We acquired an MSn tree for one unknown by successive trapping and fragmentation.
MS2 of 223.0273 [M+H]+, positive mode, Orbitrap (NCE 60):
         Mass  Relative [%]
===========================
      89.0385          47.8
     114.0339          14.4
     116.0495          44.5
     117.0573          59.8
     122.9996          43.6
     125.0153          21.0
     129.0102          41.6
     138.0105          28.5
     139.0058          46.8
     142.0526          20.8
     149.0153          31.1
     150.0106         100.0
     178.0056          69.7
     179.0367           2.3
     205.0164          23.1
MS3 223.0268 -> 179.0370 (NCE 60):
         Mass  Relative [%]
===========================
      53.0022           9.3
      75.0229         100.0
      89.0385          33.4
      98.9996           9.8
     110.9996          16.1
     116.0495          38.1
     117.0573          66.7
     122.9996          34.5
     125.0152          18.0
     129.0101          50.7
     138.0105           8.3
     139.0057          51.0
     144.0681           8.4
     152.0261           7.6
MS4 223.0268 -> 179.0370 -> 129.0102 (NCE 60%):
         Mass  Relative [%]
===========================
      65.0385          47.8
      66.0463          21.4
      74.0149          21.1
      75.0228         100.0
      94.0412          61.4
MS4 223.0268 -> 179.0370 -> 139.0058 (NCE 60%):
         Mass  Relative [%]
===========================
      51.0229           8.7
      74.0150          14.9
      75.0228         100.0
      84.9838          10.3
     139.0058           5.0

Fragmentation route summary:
C10H8ClN2O2+ -(CO2)-> C9H8ClN2+ -(C3H4)-> C6H4ClN2+
- Elemental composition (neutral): C10H7ClN2O2
- In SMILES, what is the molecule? O=C(O)c1cn[nH]c1-c1ccccc1Cl
- Proper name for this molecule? 5-(2-chlorophenyl)-1H-pyrazole-4-carboxylic acid
